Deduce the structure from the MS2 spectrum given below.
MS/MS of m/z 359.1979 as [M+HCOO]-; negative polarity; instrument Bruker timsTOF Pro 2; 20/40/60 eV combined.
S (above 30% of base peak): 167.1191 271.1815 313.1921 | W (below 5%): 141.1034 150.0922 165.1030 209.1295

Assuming [M+HCOO]-, subtracting the adduct gives 359.1979 - 44.9982 = 314.1997 Da for the neutral.
18 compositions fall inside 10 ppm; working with C19H26N2O2 (+0.9 ppm; RDBE 8).
So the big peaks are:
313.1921 C19H25N2O2-, loss of formic acid from the adduct (CH2O2)
271.1815 C17H23N2O-, loss of C3H4O3
167.1191 C9H15N2O-, loss of C11H12O3
Proposed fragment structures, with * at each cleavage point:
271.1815 *NC(CC1CCC1)C(=O)NC1CC(c2ccccc2)C1
Verdict: CC(=O)NC(CC1CCC1)C(=O)NC1CC(c2ccccc2)C1 (formula C19H26N2O2).
